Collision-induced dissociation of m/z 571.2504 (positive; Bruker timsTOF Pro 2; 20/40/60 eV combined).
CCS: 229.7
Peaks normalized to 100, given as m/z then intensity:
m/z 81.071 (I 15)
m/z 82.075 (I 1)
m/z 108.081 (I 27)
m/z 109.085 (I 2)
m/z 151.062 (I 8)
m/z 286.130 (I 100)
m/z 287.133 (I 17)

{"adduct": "[2M+H]+", "neutral_mass": "285.1226", "formula": "C14H15N5O2", "fragments": "286.130 C14H16N5O2+; 151.062 C6H7N4O+; 108.081 C7H10N+; 81.071 C6H9+", "rdbe": "10", "smiles": "COc1cnc(-c2noc(C3(C#N)CCCCC3)n2)cn1"}
